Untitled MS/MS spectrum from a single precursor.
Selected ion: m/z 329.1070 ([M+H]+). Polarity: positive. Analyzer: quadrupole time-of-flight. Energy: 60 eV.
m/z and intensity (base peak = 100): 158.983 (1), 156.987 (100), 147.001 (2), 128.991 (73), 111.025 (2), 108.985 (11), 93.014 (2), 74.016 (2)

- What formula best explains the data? C15H18ClFN2O3
- Which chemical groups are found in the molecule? amide; alcohol; benzene ring; piperidine; aryl fluoride; aryl chloride
- Write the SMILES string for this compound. CNC(=O)CC1(O)CCCN(C(=O)c2ccc(F)cc2Cl)C1
